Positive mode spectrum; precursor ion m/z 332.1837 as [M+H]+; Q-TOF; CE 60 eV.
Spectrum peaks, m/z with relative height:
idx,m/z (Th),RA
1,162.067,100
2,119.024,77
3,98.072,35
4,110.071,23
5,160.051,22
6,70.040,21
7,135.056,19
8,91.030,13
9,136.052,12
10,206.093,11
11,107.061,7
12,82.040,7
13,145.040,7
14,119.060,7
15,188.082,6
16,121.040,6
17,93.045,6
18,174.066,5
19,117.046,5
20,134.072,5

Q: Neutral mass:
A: 331.1757
Q: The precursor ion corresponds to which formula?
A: C15H22N7O2+
Q: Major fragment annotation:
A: 162.067 C8H8N3O+; 119.024 C6H3N2O+; 98.072 C4H8N3+
Q: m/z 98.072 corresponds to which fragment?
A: C4H8N3+
Q: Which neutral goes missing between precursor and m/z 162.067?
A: C7H14N4O
Q: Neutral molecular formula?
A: C15H21N7O2
Q: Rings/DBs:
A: 9
Q: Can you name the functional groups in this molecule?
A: urea; pyridine; morpholine
Q: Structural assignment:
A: CCn1cnnc1CNC(=O)Nc1ccc(N2CCOCC2)nc1
